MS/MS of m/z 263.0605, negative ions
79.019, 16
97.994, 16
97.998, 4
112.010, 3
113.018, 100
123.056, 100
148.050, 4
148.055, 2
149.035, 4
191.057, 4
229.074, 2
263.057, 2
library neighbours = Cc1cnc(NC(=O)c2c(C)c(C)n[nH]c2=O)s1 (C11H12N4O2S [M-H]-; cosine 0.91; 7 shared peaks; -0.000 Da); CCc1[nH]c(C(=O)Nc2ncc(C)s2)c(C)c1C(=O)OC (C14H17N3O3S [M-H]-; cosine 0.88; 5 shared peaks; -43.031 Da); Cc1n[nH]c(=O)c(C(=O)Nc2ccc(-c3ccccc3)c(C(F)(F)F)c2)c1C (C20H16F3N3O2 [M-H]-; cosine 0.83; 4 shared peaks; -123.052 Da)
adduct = [M-H]-
candidate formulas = C10H14ClFN2O3 (+0.3 ppm), C11H12N4O2S (-1.2 ppm), C9H6F2N8 (-2.2 ppm), C9H17N2O3PS (-7.5 ppm), C8H14Cl2N6 (+7.9 ppm); 32 CHNOPSFCl formulas within 10 ppm
formula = C11H12N4O2S
groups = amide; thiazole
smiles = Cc1csc(NC(=O)c2c(C)c(C)n[nH]c2=O)n1
instrument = Bruker timsTOF Pro 2
collision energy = 40 eV
ccs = 158.3
